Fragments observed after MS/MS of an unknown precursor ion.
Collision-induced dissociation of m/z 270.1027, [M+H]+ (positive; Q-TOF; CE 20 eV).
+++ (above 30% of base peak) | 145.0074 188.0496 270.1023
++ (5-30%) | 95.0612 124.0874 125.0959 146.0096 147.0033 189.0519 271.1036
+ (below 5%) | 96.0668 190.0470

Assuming [M+H]+, what neutral mass results? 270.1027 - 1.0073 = 269.0954 Da.
Searched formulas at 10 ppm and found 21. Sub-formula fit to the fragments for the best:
C10H12F5N3 +1.1 ppm, 90%
C7H16FN5O3S -1.4 ppm, 91%
C10H15N5O2S +2.9 ppm, 91%
C8H20N3O3PS -3.3 ppm, 91%
Tie-break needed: C10H15N5O2S = C7H16FN5O3S on fragment coverage. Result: C10H15N5O2S (+2.9 ppm, RDBE 6).
How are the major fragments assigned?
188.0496 C6H10N3O2S+, loss of C4H6N2
145.0074 C4H5N2O2S+, loss of C6H11N3
124.0874 C6H10N3+, loss of C4H6N2O2S
95.0612 C5H7N2+, loss of C5H9N3O2S
Substructure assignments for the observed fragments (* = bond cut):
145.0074 *S(=O)(=O)c1cn[nH]c1C
124.0874 *N(C)Cc1cnn(C)c1
95.0612 *Cc1cnn(C)c1
Taken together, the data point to Cc1[nH]ncc1S(=O)(=O)N(C)Cc1cnn(C)c1 (C10H15N5O2S).
